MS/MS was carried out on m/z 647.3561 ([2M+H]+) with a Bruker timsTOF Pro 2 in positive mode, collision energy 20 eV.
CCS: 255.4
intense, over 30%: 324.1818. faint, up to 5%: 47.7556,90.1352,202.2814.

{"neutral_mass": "323.1746", "formula": "C18H21N5O", "precursor_ion": "C36H43N10O2+", "fragments": "324.1818 C18H22N5O+"}
